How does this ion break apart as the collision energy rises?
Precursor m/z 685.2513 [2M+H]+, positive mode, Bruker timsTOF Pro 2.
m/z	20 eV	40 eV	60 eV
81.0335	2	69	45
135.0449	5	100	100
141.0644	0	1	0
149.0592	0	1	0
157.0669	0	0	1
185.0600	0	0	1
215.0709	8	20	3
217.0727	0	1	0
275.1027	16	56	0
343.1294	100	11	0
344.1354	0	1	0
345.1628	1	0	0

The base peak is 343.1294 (C18H19N2O5+) when the collision energy is low and 135.0449 (C8H7O2+) when it is high.
Q: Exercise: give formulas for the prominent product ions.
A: 343.1294 C18H19N2O5+, 275.1027 C14H15N2O4+, 215.0709 C13H11O3+, 135.0449 C8H7O2+, 81.0335 C5H5O+
Q: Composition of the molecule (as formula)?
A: C18H18N2O5
Q: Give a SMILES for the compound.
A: O=C(NCc1ccc2c(c1)OCO2)C1CC(=O)N(Cc2ccco2)C1
Q: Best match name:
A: N-[(1,3-dioxaindan-5-yl)methyl]-1-[(furan-2-yl)methyl]-5-oxopyrrolidine-3-carboxamide
